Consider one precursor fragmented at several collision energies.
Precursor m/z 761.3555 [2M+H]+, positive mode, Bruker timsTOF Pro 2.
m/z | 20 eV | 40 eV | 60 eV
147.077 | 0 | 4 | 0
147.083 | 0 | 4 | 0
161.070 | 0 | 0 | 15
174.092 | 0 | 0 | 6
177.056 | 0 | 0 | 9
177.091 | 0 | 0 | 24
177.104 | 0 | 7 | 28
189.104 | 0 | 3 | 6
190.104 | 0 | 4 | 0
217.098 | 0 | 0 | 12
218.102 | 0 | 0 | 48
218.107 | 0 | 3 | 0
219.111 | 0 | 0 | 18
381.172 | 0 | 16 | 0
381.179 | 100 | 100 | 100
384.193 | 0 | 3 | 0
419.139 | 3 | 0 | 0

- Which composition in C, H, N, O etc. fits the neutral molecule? C22H24N2O4
- Translate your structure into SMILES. CN1C(=O)CCc2cc(NC(=O)COc3cccc4c3OC(C)(C)C4)ccc21
